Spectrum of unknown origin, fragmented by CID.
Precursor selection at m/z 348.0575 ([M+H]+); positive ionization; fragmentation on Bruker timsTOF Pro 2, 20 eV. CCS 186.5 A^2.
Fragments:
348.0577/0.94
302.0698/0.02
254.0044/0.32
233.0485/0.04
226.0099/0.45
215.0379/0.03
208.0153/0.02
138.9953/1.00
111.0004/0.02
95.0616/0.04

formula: C16H14ClN3O2S
smiles: O=C(Nc1cccnc1)C1CSCN1C(=O)c1ccc(Cl)cc1
